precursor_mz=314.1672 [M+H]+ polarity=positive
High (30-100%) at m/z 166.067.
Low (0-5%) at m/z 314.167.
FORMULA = C18H20FN3O
FRAGMENTS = 166.067 C9H9FNO+
GROUPS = amide; aniline nitrogen; benzene ring; pyridine; aryl fluoride
SMILES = CN(C)c1ccc(C(=O)N(Cc2ccccn2)C2CC2)c(F)c1
INSTRUMENT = Bruker timsTOF Pro 2
COLLISION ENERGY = 20 eV
CCS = 172.2
